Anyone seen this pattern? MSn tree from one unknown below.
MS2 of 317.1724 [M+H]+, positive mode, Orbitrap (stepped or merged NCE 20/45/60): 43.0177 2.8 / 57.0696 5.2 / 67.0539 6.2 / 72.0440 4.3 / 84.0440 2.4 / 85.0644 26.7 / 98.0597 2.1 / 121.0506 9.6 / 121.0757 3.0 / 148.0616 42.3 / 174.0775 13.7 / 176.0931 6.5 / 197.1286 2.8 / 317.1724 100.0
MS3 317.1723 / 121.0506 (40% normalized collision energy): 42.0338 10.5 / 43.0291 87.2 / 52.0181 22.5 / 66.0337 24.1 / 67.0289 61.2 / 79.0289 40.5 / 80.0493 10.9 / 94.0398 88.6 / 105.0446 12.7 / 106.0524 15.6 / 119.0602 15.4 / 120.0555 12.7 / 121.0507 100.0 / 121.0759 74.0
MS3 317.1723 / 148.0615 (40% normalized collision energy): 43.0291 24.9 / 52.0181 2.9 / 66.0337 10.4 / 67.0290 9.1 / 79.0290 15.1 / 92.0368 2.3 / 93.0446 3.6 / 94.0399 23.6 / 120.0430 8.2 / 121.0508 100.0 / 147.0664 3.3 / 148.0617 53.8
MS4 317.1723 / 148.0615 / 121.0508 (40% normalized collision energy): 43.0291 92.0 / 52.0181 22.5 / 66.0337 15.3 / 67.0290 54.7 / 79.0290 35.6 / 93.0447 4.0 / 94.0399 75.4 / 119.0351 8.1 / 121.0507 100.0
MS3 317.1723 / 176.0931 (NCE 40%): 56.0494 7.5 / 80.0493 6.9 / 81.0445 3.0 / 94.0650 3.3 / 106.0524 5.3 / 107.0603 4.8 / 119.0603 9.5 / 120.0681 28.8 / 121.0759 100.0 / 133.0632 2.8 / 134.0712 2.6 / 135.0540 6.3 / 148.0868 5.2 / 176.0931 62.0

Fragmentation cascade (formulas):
C15H21N6O2+, minus C10H16N2O2 gives C5H5N4+
C15H21N6O2+, minus C9H15NO2 gives C6H6N5+, minus CHN gives C5H5N4+
C15H21N6O2+, minus C7H11NO2 gives C8H10N5+
FORMULA	C15H20N6O2
SMILES	CN(C(=O)C1CCCCO1)C1CN(c2ccc3nncn3n2)C1
